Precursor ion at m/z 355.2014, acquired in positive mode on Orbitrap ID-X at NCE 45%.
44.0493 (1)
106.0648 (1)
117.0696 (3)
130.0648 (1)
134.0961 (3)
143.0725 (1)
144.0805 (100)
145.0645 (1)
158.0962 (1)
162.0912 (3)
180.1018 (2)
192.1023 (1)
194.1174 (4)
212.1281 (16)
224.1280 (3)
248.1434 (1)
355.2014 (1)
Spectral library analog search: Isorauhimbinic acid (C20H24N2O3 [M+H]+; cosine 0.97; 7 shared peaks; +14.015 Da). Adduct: [M+H]+. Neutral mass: 354.1943. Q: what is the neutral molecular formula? C21H26N2O3. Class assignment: Yohimbine alkaloids. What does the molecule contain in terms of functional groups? ester; alcohol; methoxy; tertiary amine; benzene ring; indole; piperidine. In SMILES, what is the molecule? O(C)C(=O)C1C(O)CCC2CN3CCc4c([nH]c5ccccc45)C3CC21.
